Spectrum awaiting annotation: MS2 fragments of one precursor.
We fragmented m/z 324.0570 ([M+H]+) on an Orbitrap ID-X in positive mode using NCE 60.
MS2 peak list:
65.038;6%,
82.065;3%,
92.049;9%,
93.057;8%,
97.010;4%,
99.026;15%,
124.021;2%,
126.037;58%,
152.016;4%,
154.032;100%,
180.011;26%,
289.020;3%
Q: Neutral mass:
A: 323.0495
Q: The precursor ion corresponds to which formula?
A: C14H15ClN3O2S+
Q: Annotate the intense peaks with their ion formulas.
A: 180.011 C8H6NO2S+, 154.032 C7H8NOS+, 126.037 C6H8NS+
Q: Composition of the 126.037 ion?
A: C6H8NS+
Q: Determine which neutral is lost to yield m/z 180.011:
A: C6H9ClN2
Q: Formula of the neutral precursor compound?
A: C14H14ClN3O2S
Q: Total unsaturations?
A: 9
Q: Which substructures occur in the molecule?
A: amide; urea; benzene ring; thiophene; aryl chloride
Q: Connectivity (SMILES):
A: Cc1sc(NC(=O)Nc2ccc(Cl)cc2)c(C(N)=O)c1C
Q: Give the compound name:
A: 2-{[(4-chloroanilino)carbonyl]amino}-4,5-dimethylthiophene-3-carboxamide
